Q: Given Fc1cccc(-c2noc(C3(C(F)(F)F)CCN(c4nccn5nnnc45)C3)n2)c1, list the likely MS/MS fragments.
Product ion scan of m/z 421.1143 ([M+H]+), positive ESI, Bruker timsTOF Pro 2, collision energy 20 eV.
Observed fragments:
# moderate [5-30%]
121.051 137.021 257.066 393.110
# intense [30-100%]
229.070 253.059 [C12H8F3N2O+] 273.066 [C12H9F4N2O+] 421.116 [C17H13F4N8O+]
